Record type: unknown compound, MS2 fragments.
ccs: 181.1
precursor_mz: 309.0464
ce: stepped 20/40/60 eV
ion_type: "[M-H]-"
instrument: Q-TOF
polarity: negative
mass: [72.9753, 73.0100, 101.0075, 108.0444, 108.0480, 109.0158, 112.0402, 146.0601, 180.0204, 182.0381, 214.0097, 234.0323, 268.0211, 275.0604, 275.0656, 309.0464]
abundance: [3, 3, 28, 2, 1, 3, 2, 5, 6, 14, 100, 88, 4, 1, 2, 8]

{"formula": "C14H15ClN2O2S", "smiles": "c1c(Cl)cccc1CNC(=O)CSCc1conc1C", "name": "N-[(3-chlorophenyl)methyl]-2-{[(3-methyl-1,2-oxazol-4-yl)methyl]sulfanyl}acetamide"}
